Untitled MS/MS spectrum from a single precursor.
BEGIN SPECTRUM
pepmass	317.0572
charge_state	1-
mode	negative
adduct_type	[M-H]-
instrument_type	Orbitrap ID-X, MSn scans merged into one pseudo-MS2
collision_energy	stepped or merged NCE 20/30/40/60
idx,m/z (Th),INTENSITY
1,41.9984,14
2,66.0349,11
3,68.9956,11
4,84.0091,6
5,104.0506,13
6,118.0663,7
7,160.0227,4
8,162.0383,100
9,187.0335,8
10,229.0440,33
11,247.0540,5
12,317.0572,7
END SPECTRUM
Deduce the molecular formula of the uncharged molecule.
C13H13F3N2O2S
Structure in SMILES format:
Cc1ccc(-c2c[nH]cc2C(=O)NCC(O)C(F)(F)F)s1
